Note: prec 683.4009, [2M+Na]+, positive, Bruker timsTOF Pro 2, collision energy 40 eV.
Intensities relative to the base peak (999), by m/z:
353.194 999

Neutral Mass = 330.2056
Formula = C18H26N4O2
Fragments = 353.194 C18H26N4NaO2+
